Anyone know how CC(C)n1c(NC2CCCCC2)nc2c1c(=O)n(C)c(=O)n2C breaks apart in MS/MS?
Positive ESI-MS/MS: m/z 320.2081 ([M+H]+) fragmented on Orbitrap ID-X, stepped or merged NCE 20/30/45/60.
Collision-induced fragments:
55.0540 = 170 C4H7+, 69.0443 = 22, 83.0851 = 59 C6H11+, 111.0661 = 208, 139.0611 = 334, 173.1074 = 23,
196.0830 = 511 C7H10N5O2+, 278.1616 = 999 C13H20N5O2+, 320.2083 = 842 C16H26N5O2+
